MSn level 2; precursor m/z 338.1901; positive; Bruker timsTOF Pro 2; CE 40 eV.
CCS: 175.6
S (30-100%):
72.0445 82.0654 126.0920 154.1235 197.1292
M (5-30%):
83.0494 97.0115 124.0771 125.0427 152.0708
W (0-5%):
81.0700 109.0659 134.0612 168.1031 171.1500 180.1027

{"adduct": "[M+H]+", "formula": "C17H27N3O2S", "fragments": "197.1292 C10H17N2O2+; 154.1235 C9H16NO+; 126.0920 C7H12NO+; 82.0654 C5H8N+; 72.0445 C3H6NO+", "smiles": "CC(Cc1cccs1)NC(=O)N1CCC(CC(=O)N(C)C)CC1"}
